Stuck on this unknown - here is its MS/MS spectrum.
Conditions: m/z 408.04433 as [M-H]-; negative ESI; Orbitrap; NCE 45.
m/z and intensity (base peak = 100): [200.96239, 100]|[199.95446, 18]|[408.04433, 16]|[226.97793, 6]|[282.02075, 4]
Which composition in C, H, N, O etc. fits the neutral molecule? C19H18Cl3N3O
Q: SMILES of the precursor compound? O=c1[nH]c2cc(Cl)c(Cl)cc2n1C1CCN(Cc2ccc(Cl)cc2)CC1
